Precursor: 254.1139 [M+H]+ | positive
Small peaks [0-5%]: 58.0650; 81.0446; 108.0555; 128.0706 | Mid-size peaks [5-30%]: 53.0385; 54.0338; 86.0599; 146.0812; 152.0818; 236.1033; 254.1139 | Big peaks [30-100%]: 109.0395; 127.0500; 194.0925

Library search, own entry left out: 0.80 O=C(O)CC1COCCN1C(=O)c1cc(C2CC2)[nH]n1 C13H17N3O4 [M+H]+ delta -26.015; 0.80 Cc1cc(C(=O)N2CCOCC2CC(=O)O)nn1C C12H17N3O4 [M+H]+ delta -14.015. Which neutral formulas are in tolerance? C11H15N3O4 (+1.5 ppm), C8H16FN3O5 (-3.1 ppm), C12H11N7 (-3.8 ppm), C6H16ClN7O2 (+4.8 ppm); 7 CHNOPSFCl formulas within 5 ppm. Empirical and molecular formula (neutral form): C11H15N3O4. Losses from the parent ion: H2O (water) to 236.1033; C2H4O2 (acetic acid) to 194.0925. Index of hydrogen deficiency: 6. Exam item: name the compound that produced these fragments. 2-[4-(4-methyl-1H-pyrazole-3-carbonyl)morpholin-3-yl]acetic acid. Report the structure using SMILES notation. Cc1cn[nH]c1C(=O)N1CCOCC1CC(=O)O. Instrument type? Orbitrap ID-X, MSn scans merged into one pseudo-MS2. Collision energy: merged NCE 20/30/40/60.
